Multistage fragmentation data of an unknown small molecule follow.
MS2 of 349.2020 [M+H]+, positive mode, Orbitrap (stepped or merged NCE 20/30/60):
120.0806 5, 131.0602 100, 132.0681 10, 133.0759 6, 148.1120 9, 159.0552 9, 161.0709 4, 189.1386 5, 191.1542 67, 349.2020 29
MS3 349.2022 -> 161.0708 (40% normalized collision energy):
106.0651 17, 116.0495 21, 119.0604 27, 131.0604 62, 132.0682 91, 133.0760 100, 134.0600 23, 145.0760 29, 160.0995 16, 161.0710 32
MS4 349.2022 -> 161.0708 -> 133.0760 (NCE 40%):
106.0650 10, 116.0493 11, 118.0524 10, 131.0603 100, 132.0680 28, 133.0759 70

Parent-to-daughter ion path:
C21H25N4O+ -(C12H16N2)-> C9H9N2O+ -(CO)-> C8H9N2+
{"formula": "C21H24N4O", "smiles": "CCC1CN(c2ccccc2)CCN1C(=O)Cc1c[nH]c2ncccc12", "name": "1-(2-ethyl-4-phenylpiperazin-1-yl)-2-{1H-pyrrolo[2,3-b]pyridin-3-yl}ethan-1-one"}
